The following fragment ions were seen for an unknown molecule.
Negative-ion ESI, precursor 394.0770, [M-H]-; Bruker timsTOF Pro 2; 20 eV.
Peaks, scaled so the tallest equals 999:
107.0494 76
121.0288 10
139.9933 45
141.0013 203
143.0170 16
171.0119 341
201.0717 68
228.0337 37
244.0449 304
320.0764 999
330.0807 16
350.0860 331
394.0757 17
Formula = C18H18FNO6S
Smiles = COc1ccc(S(=O)(=O)N2CCOCC2c2cccc(F)c2)cc1C(=O)O
Name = 5-{[3-(3-fluorophenyl)morpholin-4-yl]sulfonyl}-2-methoxybenzoic acid
